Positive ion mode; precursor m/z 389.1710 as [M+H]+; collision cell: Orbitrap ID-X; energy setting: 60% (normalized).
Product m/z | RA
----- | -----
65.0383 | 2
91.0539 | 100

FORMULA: C20H24N2O6
SMILES: CCOC(=O)c1c(OCc2ccccc2)c(=O)ccn1NC(=O)OC(C)(C)C
